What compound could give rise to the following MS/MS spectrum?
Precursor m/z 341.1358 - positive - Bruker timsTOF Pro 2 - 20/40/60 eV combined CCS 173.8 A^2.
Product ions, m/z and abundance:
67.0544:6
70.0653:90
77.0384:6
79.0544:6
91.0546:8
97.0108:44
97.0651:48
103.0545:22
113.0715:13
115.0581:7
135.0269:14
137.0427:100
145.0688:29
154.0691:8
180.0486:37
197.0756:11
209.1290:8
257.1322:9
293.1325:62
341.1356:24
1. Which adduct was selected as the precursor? [M+H]+
2. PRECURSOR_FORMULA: C16H25N2O2S2+
3. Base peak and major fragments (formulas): 293.1325 C15H21N2O2S+; 180.0486 C9H10NOS+; 145.0688 C7H13OS+; 137.0427 C8H9S+; 135.0269 C8H7S+; 97.0651 C6H9O+; 97.0108 C5H5S+; 70.0653 C4H8N+
4. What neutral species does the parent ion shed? CH4S (methanethiol) to 293.1325
5. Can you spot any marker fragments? 70.0653 = pyrrolinium (proline/pyrrolidine immonium)
6. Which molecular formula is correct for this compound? C16H24N2O2S2
7. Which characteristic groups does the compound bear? urea; thioether; pyrrolidine; thiophene
8. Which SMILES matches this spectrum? CSC1(CNC(=O)N2CCCC2c2cccs2)CCOCC1
